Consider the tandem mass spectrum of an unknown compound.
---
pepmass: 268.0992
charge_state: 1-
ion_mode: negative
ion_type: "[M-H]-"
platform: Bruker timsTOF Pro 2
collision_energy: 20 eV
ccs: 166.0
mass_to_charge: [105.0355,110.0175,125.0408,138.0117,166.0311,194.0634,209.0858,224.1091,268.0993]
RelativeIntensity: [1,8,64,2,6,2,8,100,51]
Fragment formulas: 224.1091 C12H15FNO2-; 209.0858 C11H12FNO2-; 125.0408 C7H6FO-
Give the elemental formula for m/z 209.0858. C11H12FNO2-
Proposed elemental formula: C13H16FNO4
Rings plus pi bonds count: 6
Which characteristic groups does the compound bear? carboxylic acid, amide, methoxy, benzene ring, aryl fluoride
Structure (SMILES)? COc1ccc(C(=O)NC(C(=O)O)C(C)C)cc1F
Name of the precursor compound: (2R)-2-[(3-fluoro-4-methoxyphenyl)formamido]-3-methylbutanoic acid
